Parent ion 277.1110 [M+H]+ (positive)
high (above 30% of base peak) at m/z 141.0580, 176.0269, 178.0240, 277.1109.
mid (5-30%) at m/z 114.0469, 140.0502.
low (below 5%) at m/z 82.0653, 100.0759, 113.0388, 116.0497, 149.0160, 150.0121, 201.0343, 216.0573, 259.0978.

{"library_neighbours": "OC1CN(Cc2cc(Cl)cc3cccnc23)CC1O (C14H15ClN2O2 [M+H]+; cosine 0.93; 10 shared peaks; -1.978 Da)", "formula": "C15H17ClN2O", "precursor_ion": "C15H18ClN2O+", "fragments": "176.0269 C10H7ClN+, 141.0580 C10H7N+, 140.0502 C10H6N+", "smiles": "OC1CCN(Cc2cc(Cl)cc3cccnc23)CC1", "name": "1-[(6-chloroquinolin-8-yl)methyl]piperidin-4-ol", "instrument": "Bruker timsTOF Pro 2", "collision_energy": "stepped 20/40/60 eV", "ccs": "160.6"}
